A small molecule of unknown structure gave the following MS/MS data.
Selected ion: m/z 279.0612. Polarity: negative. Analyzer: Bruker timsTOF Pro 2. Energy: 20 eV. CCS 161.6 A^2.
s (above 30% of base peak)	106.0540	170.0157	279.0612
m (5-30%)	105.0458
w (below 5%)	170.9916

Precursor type [M-H]-; M(neutral) = 279.0612 + 1.0073 = 280.0685 Da.
43 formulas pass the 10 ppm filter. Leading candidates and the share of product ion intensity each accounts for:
C8H16F3O5P -1.0 ppm, 100%
C13H13FN2O2S +1.1 ppm, 100%
C11H15F2O4P +3.1 ppm, 100%
Fragments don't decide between C13H13FN2O2S and C8H16F3O5P here. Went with C13H13FN2O2S (+1.1 ppm, RDBE 8).
Fragment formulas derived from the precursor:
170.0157 C6H6N2O2S-, loss of C7H6F
106.0540 C6H6N2-, loss of C7H6FO2S
105.0458 C6H5N2-, loss of C7H7FO2S
Fragment-to-structure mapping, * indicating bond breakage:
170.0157 *S(=O)(=O)Nc1cc(C)ccn1
106.0540 *Nc1cc(C)ccn1
105.0458 *Nc1cc(C)ccn1
The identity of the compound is Cc1ccnc(NS(=O)(=O)Cc2ccc(F)cc2)c1, formula C13H13FN2O2S.
